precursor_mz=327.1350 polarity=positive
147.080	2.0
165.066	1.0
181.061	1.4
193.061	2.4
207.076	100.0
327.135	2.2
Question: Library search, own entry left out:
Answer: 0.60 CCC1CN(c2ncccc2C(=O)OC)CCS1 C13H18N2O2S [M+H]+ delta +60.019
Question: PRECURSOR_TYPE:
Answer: [M+H]+
Question: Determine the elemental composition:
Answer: C18H18N2O4
Question: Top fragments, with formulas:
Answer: 207.076 C10H11N2O3+
Question: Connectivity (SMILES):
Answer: COC(=O)c1cccc(C(=O)N2CCOc3ccccc3C2C)n1
Question: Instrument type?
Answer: Orbitrap ID-X
Question: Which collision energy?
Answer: 20% (normalized)
